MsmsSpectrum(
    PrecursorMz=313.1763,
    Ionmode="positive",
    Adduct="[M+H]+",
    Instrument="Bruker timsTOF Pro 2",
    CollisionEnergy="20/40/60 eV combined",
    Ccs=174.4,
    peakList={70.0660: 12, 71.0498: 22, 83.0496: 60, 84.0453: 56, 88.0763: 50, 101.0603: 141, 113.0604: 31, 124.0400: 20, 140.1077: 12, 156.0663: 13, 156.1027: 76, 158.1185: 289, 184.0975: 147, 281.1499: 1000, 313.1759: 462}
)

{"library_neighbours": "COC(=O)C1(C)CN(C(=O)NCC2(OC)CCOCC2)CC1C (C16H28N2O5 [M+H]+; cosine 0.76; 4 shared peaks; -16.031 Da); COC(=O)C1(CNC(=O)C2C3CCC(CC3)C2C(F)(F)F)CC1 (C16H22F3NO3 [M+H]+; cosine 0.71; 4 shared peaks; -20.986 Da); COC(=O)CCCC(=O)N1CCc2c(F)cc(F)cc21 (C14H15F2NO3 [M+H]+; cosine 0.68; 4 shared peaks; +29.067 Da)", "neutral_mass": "312.1685", "formula": "C15H24N2O5", "smiles": "COC(=O)C1(CNC(=O)N2CC(C)OC3(CCOC3)C2)CC1", "name": "methyl 1-[({7-methyl-2,6-dioxa-9-azaspiro[4.5]decane-9-carbonyl}amino)methyl]cyclopropane-1-carboxylate"}
